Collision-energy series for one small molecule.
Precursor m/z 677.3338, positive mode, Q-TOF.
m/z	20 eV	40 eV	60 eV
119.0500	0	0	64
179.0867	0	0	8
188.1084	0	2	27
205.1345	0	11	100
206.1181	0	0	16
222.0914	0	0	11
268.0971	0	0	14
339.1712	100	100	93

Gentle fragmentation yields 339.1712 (C20H23N2O3+) as the main ion, while stronger fragmentation makes 205.1345 (C12H17N2O+) the main ion.
- Precursor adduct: [2M+H]+
- Give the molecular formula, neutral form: C20H22N2O3
- What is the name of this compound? (2S)-2-phenyl-2-({3-[(pyrrolidin-1-yl)methyl]phenyl}formamido)acetic acid
- Structure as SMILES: O=C(NC(C(=O)O)c1ccccc1)c1cccc(CN2CCCC2)c1
